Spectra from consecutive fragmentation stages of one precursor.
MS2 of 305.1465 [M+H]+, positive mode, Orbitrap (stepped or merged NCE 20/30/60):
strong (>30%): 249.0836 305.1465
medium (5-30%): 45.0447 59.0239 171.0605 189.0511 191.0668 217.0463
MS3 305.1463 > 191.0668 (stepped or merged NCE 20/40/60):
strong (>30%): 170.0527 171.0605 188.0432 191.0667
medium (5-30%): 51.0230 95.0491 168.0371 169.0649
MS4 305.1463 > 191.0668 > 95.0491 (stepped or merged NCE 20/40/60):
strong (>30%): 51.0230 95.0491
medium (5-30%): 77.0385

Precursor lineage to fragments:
C17H19F2N2O+ -(C5H10N2O)-> C12H9F2+
State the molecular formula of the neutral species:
C17H18F2N2O
Top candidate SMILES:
CCCCNNC(=O)c1ccc(-c2cccc(F)c2F)cc1
